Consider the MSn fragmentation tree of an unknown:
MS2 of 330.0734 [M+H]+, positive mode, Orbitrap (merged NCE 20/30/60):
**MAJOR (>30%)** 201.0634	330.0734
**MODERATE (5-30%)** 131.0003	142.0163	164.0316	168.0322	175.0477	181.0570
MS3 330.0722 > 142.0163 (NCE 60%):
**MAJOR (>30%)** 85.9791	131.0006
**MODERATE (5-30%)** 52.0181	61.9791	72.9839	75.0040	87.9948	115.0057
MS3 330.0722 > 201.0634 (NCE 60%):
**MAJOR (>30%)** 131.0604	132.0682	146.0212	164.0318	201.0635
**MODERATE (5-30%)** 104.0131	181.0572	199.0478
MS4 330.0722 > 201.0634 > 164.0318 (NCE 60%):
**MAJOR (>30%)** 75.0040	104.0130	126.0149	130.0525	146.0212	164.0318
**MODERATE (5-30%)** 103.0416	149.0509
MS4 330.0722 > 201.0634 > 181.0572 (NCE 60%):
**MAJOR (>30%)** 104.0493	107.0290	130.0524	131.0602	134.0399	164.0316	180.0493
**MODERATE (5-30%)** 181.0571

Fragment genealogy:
C13H12ClF3N5+ -(C8H7F3N2)-> C5H5ClN3+
C13H12ClF3N5+ -(C4H4ClN3)-> C9H8F3N2+ -(FH4N)-> C9H4F2N+
C13H12ClF3N5+ -(C4H4ClN3)-> C9H8F3N2+ -(FH)-> C9H7F2N2+
{"formula": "C13H11ClF3N5", "smiles": "FC(F)(F)c1ccnc(N2CC(Nc3ncc(Cl)cn3)C2)c1"}
